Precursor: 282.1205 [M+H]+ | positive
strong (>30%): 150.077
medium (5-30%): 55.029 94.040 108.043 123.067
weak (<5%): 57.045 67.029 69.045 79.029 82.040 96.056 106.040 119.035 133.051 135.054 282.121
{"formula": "C11H15N5O4", "precursor_ion": "C11H16N5O4+", "fragments": "150.077 C6H8N5+; 135.054 C5H5N5+; 133.051 C6H5N4+; 119.035 C5H3N4+", "rdbe": "7", "class": "Nucleosides, nucleotides, and analogues > Purine nucleosides", "name": "N6-Methyladenosine", "smiles": "CNc1ncnc2c1ncn2C1OC(CO)C(O)C1O", "instrument": "Orbitrap ID-X, MSn scans merged into one pseudo-MS2", "collision_energy": "merged NCE 20/30/40/60"}
